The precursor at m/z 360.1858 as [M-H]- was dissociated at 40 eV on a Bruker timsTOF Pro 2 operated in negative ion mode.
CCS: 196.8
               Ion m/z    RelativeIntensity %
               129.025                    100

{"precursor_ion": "C18H26N5OS-", "fragments": "129.025 C3H5N4S-", "formula": "C18H27N5OS", "rdbe": "8", "groups": "amide, thioether, benzene ring", "name": "N-[2,6-bis(propan-2-yl)phenyl]-3-[(1-ethyl-1H-1,2,3,4-tetrazol-5-yl)sulfanyl]propanamide", "smiles": "CCn1nnnc1SCCC(=O)Nc1c(C(C)C)cccc1C(C)C"}
